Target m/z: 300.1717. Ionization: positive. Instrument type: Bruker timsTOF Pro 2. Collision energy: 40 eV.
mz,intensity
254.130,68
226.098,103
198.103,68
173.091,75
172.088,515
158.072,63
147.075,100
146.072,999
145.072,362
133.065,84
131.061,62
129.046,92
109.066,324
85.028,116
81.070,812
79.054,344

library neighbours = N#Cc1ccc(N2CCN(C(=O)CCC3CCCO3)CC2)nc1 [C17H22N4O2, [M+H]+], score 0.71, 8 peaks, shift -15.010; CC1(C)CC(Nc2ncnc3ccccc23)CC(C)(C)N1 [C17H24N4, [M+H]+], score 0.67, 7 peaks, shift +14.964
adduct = [M+H]+
formula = C17H21N3O2
fragments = 172.088 C10H10N3+; 146.072 C8H8N3+; 109.066 C7H9O+; 81.070 C6H9+; 79.054 C6H7+
smiles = CCOC1CC(Nc2ncnc3ccccc23)C12CCCO2
